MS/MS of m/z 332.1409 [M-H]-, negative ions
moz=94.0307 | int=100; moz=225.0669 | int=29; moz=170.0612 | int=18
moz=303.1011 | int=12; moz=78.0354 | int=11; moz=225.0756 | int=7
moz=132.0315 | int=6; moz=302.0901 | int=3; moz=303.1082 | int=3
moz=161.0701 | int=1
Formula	C20H19N3O2
Groups	amide; benzene ring; pyridine
Smiles	CCC(NC(=O)c1ccc(Oc2cccnc2)cc1)c1ccncc1
Instrument	Bruker timsTOF Pro 2
Collision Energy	40 eV
Ccs	189.9
